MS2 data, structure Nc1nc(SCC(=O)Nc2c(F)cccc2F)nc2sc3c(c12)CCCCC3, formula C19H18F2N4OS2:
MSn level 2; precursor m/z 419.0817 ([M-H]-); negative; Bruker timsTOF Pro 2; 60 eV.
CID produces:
Tall (above 30% of base peak): [216.060 [C11H10N3S-]]
Medium (5-30%): [128.032 [C6H4F2N-]	325.093	182.072]
Short (below 5%): [160.031	291.105	190.057 [C10H10N2S-]	164.053	264.094	175.021	161.006]
